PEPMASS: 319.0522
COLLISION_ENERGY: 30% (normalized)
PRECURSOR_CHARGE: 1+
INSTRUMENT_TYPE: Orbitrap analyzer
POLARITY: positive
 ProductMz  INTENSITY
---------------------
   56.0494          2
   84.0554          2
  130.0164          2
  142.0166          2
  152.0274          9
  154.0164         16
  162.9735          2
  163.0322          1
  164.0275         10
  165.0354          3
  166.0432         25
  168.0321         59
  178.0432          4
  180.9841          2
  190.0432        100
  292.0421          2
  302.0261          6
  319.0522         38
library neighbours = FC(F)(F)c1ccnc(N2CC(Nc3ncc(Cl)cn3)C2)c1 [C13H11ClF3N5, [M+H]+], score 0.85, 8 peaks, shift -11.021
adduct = [M+H]+
formula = C13H11ClN6S
groups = thiophene; pyrimidine; aryl chloride
smiles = Clc1cnc(NC2CN(c3ncnc4ccsc34)C2)nc1
name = 5-chloro-N-(1-{thieno[3,2-d]pyrimidin-4-yl}azetidin-3-yl)pyrimidin-2-amine
